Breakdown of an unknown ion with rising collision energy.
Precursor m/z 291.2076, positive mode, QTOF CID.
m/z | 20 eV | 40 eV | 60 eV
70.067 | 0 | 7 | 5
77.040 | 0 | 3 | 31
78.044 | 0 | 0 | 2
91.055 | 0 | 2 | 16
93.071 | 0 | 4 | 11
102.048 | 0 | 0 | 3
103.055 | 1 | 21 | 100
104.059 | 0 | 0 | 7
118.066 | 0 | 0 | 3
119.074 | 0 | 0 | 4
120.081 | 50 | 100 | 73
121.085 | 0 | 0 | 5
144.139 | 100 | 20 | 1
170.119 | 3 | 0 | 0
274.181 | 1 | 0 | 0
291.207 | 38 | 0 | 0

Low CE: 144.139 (C8H18NO+) most intense. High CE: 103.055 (C8H7+) most intense.
1. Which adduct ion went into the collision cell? [M+H]+
2. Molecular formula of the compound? C17H26N2O2
3. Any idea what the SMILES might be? CC(C)COC1CCN(C(=O)C(N)Cc2ccccc2)C1
